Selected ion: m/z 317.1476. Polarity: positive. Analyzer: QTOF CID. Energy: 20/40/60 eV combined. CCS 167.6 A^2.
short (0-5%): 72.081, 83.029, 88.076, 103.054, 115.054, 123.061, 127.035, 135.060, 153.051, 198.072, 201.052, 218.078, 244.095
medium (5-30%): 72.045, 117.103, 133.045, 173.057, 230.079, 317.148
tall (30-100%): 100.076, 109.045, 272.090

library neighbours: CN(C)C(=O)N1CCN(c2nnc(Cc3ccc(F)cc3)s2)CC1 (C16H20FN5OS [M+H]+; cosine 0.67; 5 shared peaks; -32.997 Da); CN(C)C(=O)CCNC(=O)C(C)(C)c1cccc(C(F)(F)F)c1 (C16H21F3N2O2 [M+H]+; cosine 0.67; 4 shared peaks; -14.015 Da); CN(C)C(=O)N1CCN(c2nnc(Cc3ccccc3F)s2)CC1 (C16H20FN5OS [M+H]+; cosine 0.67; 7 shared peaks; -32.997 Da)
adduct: [M+H]+
candidate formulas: C15H19F3N2O2 (+1.5 ppm), C10H26ClN4O3P (-8.8 ppm), C12H23F3N2O2S (-9.2 ppm), C14H27Cl2FO2 (+9.8 ppm), C14H21FN2O5 (-9.9 ppm); 43 CHNOPSFCl formulas within 10 ppm
formula: C15H19F3N2O2
rdbe: 6
smiles: CN(C)C(=O)CCNC(=O)CC(c1ccccc1)C(F)(F)F
name: N-[2-(dimethylcarbamoyl)ethyl]-4,4,4-trifluoro-3-phenylbutanamide
